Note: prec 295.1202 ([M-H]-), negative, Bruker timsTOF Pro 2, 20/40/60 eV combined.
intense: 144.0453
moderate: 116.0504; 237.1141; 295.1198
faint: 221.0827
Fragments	237.1141 C14H13N4-, 221.0827 C13H9N4-, 144.0453 C9H6NO-, 116.0504 C8H6N-
Neutral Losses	C3H6O2 (C3H6O2 (methyl acetate or propionic acid)) to 221.0827
Formula	C16H16N4O2
Groups	amide; benzene ring; pyridine; pyrazole
Smiles	Cc1cc(NC(=O)COc2cnc3ccccc3c2)n(C)n1
